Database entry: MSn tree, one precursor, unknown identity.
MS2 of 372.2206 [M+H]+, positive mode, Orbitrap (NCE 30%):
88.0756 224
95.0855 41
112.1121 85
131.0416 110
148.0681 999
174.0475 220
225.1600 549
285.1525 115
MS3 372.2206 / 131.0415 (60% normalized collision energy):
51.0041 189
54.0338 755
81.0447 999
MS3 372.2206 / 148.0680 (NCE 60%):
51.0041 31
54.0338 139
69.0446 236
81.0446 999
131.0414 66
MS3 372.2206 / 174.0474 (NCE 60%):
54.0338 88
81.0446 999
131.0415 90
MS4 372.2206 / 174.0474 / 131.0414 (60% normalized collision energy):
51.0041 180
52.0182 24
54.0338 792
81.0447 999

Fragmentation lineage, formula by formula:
C17H28F2N5O2+, minus C12H23N3O2 gives C5H5F2N2+
C17H28F2N5O2+, minus C12H20N2O2 gives C5H8F2N3+
C17H28F2N5O2+, minus C11H22N2O gives C6H6F2N3O+, minus CHNO gives C5H5F2N2+
Formula	C17H27F2N5O2
Smiles	O=C(NCc1nccn1C(F)F)NCC1(N2CCOCC2)CCCCC1
